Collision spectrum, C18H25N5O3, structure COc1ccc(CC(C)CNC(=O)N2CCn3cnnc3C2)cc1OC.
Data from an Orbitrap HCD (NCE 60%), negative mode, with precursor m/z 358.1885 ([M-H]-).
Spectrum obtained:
[68.025, 0.172] [C2H2N3-]; [81.033, 1.000] [C3H3N3-]; [82.041, 0.190] [C3H4N3-]; [96.056, 0.103]; [121.052, 0.041] [C5H5N4-]; [123.067, 0.501] [C5H7N4-]
